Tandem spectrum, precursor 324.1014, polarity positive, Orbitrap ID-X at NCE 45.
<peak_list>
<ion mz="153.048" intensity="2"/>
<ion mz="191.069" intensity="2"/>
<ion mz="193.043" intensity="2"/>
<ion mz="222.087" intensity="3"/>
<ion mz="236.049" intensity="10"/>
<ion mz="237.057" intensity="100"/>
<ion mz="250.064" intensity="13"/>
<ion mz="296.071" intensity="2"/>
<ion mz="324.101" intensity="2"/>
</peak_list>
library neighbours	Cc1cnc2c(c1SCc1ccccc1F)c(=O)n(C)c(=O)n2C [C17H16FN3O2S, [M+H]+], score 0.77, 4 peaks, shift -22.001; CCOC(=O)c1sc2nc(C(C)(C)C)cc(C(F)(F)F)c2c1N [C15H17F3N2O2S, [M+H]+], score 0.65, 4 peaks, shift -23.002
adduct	[M+H]+
neutral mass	323.0940
formula	C14H17N3O4S
fragments	250.064 C11H12N3O2S+; 236.049 C10H10N3O2S+
smiles	CCOC(=O)CSc1c(C)cnc2c1c(=O)n(C)c(=O)n2C
